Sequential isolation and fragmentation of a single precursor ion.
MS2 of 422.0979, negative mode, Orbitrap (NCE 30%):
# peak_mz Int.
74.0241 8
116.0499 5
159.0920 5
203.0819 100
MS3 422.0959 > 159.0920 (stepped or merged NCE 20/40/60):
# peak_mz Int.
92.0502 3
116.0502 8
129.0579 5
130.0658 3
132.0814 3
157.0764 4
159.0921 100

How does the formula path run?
C22H17FN3O3S- -(C12H6FNO3S)-> C10H11N2-
Ion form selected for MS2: [M-H]-
Based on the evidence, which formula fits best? C22H18FN3O3S
Annotated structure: O=C(Cc1csc(-c2ccc(F)cc2)n1)NC(Cc1c[nH]c2ccccc12)C(=O)O
